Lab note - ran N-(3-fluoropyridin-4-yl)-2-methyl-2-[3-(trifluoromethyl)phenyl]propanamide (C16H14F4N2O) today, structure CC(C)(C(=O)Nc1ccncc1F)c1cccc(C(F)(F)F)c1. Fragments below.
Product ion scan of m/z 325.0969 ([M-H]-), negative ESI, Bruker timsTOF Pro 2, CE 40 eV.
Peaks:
• 187.0746	100
• 167.0679	31 <C10H9F2->
• 119.0246	16 <C6H3N2O->
• 185.0574	9 <C10H8F3->
• 197.0586	3 <C11H8F3->
• 305.0903	3 <C16H12F3N2O->
Ion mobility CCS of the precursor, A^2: 172.4
